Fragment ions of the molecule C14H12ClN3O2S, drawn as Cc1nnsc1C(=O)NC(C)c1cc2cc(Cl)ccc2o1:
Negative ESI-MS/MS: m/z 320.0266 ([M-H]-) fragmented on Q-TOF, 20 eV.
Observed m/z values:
mz,intensity
70.9953,100
177.0110,22
220.0167,20
258.0320,2
292.0208,3
320.0258,10
CCS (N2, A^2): 185.3
